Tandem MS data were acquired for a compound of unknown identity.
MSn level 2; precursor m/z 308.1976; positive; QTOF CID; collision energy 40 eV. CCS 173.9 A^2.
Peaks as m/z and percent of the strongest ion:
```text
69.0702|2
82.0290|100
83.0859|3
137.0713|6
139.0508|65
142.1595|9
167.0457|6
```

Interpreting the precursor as [M+H]+ gives M = 308.1976 - 1.0073, i.e. 307.1903 Da.
14 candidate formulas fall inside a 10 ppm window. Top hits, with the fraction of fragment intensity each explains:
C9H25N9OS +0.2 ppm, 63%
C16H25N3O3 +2.4 ppm, 100%
C14H22FN7 -5.7 ppm, 63%
m/z 139.0508 fits C6H7N2O2+ from C16H25N3O3 but has no sub-formula in C14H22FN7.
The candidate C16H25N3O3 wins on explained fragment intensity; error +2.4 ppm, RDBE 6.
Peak-by-peak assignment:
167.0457 C7H7N2O3+, loss of C9H19N
142.1595 C9H20N+, loss of C7H6N2O3
139.0508 C6H7N2O2+, loss of C10H19NO
82.0290 C4H4NO+, loss of C12H22N2O2
Parts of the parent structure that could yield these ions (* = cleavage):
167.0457 *C(=O)Cn1ccc(=O)n(C)c1=O
142.1595 *N1CCCC(C)C1CCC
139.0508 *Cn1ccc(=O)n(C)c1=O
Output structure CCCC1C(C)CCCN1C(=O)Cn1ccc(=O)n(C)c1=O, formula C16H25N3O3.
